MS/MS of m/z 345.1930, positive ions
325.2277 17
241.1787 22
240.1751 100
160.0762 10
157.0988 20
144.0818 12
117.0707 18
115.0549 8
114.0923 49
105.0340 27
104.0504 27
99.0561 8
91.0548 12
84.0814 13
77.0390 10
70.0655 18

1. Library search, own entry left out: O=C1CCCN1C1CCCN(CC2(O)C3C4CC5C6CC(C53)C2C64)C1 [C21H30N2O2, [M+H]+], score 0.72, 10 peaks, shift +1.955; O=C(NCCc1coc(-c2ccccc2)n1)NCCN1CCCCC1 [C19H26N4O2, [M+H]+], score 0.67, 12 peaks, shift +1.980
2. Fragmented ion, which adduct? [M+H]+
3. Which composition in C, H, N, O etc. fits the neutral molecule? C18H24N4O3
4. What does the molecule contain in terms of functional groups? tertiary amine, urea, benzene ring, morpholine
5. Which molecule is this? 1-[2-(morpholin-4-yl)ethyl]-3-[2-(2-phenyl-1,3-oxazol-4-yl)ethyl]urea
6. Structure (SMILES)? O=C(NCCc1coc(-c2ccccc2)n1)NCCN1CCOCC1
7. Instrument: Bruker timsTOF Pro 2
8. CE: 60 eV
9. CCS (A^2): 179.7
